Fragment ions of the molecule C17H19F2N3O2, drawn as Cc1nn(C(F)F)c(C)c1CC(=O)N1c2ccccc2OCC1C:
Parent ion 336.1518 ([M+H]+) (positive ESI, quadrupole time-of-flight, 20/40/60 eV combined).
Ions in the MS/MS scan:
Big peaks [over 30%] at m/z 109.0768, 159.0737 [C7H9F2N2+], 336.1524 [C17H20F2N3O2+].
Mid-size peaks [5 to 30%] at m/z 120.0465, 120.0816, 139.0674, 150.0920, 187.0682 [C8H9F2N2O+], 316.1455 [C17H19FN3O2+].
Small peaks [up to 5%] at m/z 92.0499 [C6H6N+], 94.0659, 98.0406, 104.0311, 118.0469, 119.0558, 167.0627, 227.1178, 296.1387 [C17H18N3O2+].
CCS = 177.3
